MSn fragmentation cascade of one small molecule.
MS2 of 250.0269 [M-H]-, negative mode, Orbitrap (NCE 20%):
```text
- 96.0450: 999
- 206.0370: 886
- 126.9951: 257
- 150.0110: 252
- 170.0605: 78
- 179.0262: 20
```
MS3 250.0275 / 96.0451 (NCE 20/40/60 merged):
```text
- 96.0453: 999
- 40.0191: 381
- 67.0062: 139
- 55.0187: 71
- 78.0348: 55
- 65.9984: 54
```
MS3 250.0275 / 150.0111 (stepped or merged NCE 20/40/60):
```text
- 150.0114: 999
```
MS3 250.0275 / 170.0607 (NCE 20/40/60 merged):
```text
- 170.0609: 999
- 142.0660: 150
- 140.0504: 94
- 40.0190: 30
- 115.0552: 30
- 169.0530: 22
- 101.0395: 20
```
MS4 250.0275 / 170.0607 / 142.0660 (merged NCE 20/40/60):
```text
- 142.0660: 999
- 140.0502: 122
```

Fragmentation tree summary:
C12H9ClNO3-, minus C7H3ClO2 gives C5H6NO-
C12H9ClNO3-, minus C4H4O3 gives C8H5ClN-
C12H9ClNO3-, minus CHClO2 gives C11H8NO-, minus CO gives C10H8N-
- What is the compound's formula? C12H10ClNO3
- Best-matching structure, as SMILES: CCc1onc(-c2ccccc2Cl)c1C(=O)O
